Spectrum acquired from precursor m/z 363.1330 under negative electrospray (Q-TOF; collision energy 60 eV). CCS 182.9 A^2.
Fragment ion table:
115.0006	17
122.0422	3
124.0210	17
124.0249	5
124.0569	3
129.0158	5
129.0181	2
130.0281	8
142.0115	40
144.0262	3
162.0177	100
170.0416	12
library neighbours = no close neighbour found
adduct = [M-H]-
formula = C19H19F3N2O2
fragments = 162.0177 C6H3F3NO-; 144.0262 C6H4F2NO-; 142.0115 C6H2F2NO-; 130.0281 C8H4NO-; 129.0158 C6H3F2O-
smiles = CC(C(=O)NC1CCCc2ccccc21)n1cc(C(F)(F)F)ccc1=O
